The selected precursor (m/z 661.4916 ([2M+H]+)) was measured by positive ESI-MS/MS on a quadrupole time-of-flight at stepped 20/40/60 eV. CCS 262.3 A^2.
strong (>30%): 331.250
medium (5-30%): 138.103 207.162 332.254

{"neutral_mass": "330.2420", "formula": "C19H30N4O", "fragments": "331.250 C19H31N4O+, 207.162 C11H19N4+, 138.103 C7H12N3+", "smiles": "O=C(C1CCCCCC1)N1CCCC1c1nnc2n1CCCCC2"}
